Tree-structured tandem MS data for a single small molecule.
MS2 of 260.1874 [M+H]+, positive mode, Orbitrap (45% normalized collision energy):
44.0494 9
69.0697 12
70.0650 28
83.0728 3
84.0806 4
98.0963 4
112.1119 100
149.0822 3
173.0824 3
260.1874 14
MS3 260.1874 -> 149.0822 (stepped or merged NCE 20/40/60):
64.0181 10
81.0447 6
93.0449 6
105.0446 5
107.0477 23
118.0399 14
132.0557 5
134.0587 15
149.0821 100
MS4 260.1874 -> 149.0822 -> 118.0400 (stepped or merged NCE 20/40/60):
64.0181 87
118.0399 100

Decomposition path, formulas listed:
C14H22N5+ -(C7H13N)-> C7H9N4+ -(CH5N)-> C6H4N3+
Empirical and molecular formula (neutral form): C14H21N5. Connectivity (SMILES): CC1CCN(C)CC1N(C)c1ncnc2[nH]ccc12.
